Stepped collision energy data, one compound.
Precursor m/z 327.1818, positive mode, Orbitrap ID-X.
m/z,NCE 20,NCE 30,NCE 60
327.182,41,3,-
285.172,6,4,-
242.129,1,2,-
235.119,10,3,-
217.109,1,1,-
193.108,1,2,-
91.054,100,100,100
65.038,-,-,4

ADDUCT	[M+H]+
FRAGMENTS	91.054 C7H7+
FORMULA	C18H22N4O2
SMILES	CC(=O)N1CCN(c2nc(C)cc(OCc3ccccc3)n2)CC1
